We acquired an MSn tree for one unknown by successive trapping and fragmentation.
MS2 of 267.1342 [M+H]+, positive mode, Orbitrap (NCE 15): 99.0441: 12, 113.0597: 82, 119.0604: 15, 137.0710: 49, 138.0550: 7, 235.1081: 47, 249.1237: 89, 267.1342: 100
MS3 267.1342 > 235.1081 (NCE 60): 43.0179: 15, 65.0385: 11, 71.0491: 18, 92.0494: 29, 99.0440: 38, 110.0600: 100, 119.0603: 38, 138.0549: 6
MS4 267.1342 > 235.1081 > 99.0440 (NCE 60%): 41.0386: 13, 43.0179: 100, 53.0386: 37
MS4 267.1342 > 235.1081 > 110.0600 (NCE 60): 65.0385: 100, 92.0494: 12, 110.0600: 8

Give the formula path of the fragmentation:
C13H19N2O4+ -(CH4O)-> C12H15N2O3+ -(C7H8N2O)-> C5H7O2+
C13H19N2O4+ -(CH4O)-> C12H15N2O3+ -(C6H7NO2)-> C6H8NO+
1. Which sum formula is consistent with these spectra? C13H18N2O4
2. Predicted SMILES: COCC(C)(CC(=O)O)NC(=O)c1cccc(C)n1
